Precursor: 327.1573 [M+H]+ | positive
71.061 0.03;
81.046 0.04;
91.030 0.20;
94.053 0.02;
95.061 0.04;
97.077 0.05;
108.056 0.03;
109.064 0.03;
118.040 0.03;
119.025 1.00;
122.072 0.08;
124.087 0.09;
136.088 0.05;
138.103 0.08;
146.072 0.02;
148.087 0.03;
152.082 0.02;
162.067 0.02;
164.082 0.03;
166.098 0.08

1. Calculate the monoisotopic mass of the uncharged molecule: 326.1491
2. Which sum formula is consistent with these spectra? C16H18N6O2
3. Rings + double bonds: 11
4. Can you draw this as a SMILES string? CN(C)c1nccc(C2CN(C(=O)c3c[nH]c(C#N)c3)CCO2)n1
5. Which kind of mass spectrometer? Bruker timsTOF Pro 2
6. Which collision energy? 60 eV
7. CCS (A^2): 184.7
